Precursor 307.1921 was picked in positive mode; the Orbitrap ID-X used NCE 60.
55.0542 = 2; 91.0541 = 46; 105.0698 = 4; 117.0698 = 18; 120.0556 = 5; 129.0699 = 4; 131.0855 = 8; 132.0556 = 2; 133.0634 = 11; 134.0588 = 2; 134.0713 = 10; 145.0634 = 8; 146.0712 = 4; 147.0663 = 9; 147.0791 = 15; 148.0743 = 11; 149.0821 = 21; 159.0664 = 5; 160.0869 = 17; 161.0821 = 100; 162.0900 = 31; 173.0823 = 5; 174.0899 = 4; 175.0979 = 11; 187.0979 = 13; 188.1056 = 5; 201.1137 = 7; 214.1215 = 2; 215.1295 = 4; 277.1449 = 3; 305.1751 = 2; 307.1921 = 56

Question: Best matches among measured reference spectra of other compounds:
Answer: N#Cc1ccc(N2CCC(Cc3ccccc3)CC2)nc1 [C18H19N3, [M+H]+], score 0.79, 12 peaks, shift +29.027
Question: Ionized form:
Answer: [M+H]+
Question: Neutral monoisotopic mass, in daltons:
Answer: 306.1844
Question: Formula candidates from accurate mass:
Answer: C19H22N4 (+1.2 ppm), C16H23FN4O (-2.5 ppm), C11H26N6O2S (+3.4 ppm); 8 CHNOPSFCl formulas within 5 ppm
Question: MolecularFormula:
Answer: C19H22N4
Question: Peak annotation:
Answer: 187.0979 C10H11N4+, 162.0900 C8H10N4+, 161.0821 C8H9N4+, 160.0869 C9H10N3+, 149.0821 C7H9N4+, 133.0634 C7H7N3+, 117.0698 C9H9+, 91.0541 C7H7+
Question: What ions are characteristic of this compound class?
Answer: 91.0541 = benzyl/tropylium
Question: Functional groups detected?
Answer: benzene ring; pyridine; piperidine; imidazole
Question: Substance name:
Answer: 4-benzyl-1-{3-methyl-3H-imidazo[4,5-b]pyridin-2-yl}piperidine
Question: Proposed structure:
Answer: Cn1c(N2CCC(Cc3ccccc3)CC2)nc2cccnc21
